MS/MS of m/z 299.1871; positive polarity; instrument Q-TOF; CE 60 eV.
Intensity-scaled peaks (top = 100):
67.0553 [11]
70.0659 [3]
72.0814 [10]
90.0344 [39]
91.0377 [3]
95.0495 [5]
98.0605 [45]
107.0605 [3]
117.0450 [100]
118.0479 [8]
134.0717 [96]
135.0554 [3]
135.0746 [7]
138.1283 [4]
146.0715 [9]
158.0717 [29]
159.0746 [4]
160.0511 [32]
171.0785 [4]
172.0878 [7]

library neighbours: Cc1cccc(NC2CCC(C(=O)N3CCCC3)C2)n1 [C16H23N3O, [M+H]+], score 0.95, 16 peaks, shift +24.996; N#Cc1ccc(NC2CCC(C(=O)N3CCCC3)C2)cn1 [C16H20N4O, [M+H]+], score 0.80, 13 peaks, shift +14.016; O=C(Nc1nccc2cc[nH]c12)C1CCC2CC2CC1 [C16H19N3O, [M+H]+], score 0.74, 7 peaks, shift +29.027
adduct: [M+H]+
neutral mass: 298.1794
candidate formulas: C17H22N4O (+1.6 ppm), C15H27N2O2P (-4.0 ppm), C12H22F4N4 (+5.9 ppm), C12H28FN2O3P (-7.8 ppm), C11H27ClN4O3 (+8.9 ppm); 18 CHNOPSFCl formulas within 10 ppm
formula: C17H22N4O
fragments: 134.0717 C7H8N3+, 117.0450 C7H5N2+, 98.0605 C5H8NO+
diagnostic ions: 70.0659 = pyrrolinium (proline/pyrrolidine immonium)
rdbe: 9
smiles: Cc1cc(C#N)cc(NC2CCC(C(=O)N3CCCC3)C2)n1
name: 2-methyl-6-{[(1S,3R)-3-(pyrrolidine-1-carbonyl)cyclopentyl]amino}pyridine-4-carbonitrile
